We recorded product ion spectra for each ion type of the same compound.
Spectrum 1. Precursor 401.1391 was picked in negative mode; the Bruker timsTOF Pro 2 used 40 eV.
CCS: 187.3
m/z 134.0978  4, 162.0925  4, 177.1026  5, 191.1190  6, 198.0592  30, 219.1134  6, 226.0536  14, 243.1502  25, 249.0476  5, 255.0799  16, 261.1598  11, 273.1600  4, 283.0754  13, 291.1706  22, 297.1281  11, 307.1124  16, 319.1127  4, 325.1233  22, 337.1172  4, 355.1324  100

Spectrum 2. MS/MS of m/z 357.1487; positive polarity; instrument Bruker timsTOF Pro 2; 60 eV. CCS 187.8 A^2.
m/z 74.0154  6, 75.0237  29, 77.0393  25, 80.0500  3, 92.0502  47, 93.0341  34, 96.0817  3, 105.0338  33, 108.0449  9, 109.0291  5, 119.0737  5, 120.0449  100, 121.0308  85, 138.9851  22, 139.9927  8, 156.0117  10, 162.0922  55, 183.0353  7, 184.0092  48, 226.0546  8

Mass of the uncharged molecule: 356.1409 from 401.1391 as [M+HCOO]-; 356.1414 from 357.1487 as [M+H]+.
Determine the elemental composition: C16H24N2O5S
Exercise: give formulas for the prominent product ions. from the [M+H]+ precursor, 162.0922 C10H12NO+; 120.0449 C7H6NO+; 105.0338 C7H5O+; 93.0341 C6H5O+; 92.0502 C6H6N+
Compound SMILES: CC(C)NS(=O)(=O)c1ccc(C(=O)N2CCC(CO)C(O)C2)cc1
